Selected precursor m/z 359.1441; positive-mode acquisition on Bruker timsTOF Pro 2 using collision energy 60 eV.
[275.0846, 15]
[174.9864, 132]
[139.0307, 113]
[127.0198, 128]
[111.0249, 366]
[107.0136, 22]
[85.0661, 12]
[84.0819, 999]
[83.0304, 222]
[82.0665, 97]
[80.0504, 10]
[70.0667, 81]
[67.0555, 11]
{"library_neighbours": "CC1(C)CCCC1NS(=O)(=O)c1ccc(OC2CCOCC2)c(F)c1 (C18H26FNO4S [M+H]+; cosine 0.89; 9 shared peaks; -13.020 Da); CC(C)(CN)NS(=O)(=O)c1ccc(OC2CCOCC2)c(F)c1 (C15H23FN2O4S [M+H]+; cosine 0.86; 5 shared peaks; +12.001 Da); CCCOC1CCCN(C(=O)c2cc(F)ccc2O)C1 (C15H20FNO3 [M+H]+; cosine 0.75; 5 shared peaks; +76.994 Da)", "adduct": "[M+H]+", "candidate_formulas": "C16H23FN2O4S (+1.6 ppm), C14H20F2N6OS (-5.3 ppm), C12H23FN2O9 (-5.4 ppm); 91 CHNOPSFCl formulas within 10 ppm", "formula": "C16H23FN2O4S", "precursor_ion": "C16H24FN2O4S+", "fragments": "174.9864 C6H4FO3S+; 111.0249 C6H4FO+; 84.0819 C5H10N+; 83.0304 C5H4F+; 82.0665 C5H8N+; 70.0667 C4H8N+", "smiles": "O=S(=O)(NCC1CCCN1)c1ccc(OC2CCOCC2)c(F)c1"}
